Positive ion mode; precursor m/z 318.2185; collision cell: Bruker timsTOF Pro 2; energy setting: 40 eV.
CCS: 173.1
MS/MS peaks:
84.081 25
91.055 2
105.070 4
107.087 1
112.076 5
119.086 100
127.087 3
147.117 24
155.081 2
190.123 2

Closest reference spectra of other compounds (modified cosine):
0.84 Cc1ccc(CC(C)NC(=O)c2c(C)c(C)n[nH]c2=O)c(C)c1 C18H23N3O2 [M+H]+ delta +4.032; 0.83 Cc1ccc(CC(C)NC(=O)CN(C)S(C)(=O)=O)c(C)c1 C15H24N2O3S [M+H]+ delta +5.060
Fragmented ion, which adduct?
[M+H]+
Which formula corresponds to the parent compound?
C18H27N3O2
Give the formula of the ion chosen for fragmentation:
C18H28N3O2+
Top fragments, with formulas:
147.117 C11H15+, 119.086 C9H11+, 112.076 C6H10NO+, 105.070 C8H9+, 84.081 C5H10N+
Propose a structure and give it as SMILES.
Cc1ccc(CC(C)NC(=O)C2CCCN(C(N)=O)C2)c(C)c1
